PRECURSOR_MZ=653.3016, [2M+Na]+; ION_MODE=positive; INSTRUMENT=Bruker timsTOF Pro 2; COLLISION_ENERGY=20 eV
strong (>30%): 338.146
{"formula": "C15H20F3N3O", "rdbe": "6"}
